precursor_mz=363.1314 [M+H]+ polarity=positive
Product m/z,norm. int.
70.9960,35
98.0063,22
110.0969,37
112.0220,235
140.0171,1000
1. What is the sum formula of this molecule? C17H22N4OS2
2. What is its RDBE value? 9
3. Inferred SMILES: Cc1nc(C)c(C(=O)N(Cc2nccs2)C2CC23CCNCC3)s1
4. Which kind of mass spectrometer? Bruker timsTOF Pro 2
5. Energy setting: 40 eV
6. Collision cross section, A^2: 184.4
